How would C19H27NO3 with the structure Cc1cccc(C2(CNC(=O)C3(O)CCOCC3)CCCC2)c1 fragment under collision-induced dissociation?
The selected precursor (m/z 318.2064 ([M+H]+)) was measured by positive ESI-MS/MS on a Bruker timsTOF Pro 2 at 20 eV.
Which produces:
+++ [>30%]: 270.1861 300.1966 318.2070
++ [5-30%]: 98.0606 105.0703 146.0816 173.1328 202.1593
+ [<5%]: 128.0706 190.1595
CCS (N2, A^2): 176.0
